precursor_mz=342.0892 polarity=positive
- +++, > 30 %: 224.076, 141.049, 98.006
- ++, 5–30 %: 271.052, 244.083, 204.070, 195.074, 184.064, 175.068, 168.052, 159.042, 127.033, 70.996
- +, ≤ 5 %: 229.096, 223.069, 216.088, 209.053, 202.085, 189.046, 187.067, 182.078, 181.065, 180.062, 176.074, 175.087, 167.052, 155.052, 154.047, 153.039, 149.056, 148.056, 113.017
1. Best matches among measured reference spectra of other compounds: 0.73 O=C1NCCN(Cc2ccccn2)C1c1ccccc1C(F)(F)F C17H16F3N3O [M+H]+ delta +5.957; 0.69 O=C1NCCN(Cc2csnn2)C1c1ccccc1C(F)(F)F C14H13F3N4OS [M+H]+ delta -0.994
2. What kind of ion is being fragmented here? [M+H]+
3. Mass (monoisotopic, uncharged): 341.0810
4. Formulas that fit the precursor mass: C15H14F3N3OS (+2.8 ppm), C20H11N3O3 (+5.5 ppm), C12H21ClNO6P (+7.1 ppm); 91 CHNOPSFCl formulas within 10 ppm
5. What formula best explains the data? C15H14F3N3OS
6. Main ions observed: 271.052 C12H10F3N2S+; 224.076 C11H10F2N2O+; 204.070 C11H9FN2O+; 141.049 C6H9N2S+; 98.006 C4H4NS+
7. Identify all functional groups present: lactam, tertiary amine, benzene ring, piperazine, thiazole, trifluoromethyl
8. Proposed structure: C1CN(Cc2cscn2)C(c2ccccc2C(F)(F)F)C(=O)N1
9. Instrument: Bruker timsTOF Pro 2
10. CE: 40 eV
11. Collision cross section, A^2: 168.1
